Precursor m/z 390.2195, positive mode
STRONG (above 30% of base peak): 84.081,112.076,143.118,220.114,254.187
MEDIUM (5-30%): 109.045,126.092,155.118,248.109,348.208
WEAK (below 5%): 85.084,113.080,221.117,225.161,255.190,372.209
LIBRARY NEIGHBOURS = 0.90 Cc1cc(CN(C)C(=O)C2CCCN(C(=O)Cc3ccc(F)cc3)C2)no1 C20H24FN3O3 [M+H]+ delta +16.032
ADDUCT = [M+H]+
FORMULA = C21H28FN3O3
DIAGNOSTIC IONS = 109.045 = fluorobenzyl; 84.081 = tetrahydropyridinium (piperidine type)
RDBE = 9
SMILES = CC(=O)NC1CCCN(C(=O)C2CCCN(C(=O)Cc3ccc(F)cc3)C2)C1
INSTRUMENT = Bruker timsTOF Pro 2
COLLISION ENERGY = 40 eV
CCS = 191.5
